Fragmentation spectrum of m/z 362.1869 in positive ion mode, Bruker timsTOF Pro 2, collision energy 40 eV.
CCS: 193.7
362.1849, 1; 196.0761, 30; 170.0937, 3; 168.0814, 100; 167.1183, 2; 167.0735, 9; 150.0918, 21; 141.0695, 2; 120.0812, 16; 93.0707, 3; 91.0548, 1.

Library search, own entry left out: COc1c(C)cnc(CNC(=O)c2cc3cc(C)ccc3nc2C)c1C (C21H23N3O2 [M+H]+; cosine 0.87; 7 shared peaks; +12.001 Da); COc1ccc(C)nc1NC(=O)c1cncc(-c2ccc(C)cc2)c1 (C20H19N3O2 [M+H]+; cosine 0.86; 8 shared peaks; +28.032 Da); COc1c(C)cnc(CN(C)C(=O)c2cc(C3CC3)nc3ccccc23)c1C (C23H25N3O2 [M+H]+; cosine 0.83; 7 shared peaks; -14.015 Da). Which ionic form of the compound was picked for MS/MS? [M+H]+. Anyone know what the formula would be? C22H23N3O2. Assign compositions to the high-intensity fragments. 196.0761 C13H10NO+; 168.0814 C12H10N+; 167.0735 C12H9N+; 150.0918 C9H12NO+; 120.0812 C8H10N+. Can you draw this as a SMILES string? COc1c(C)cnc(CNC(=O)c2c3c(nc4ccccc24)CCC3)c1C. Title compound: N-[(4-methoxy-3,5-dimethylpyridin-2-yl)methyl]-1H,2H,3H-cyclopenta[b]quinoline-9-carboxamide.
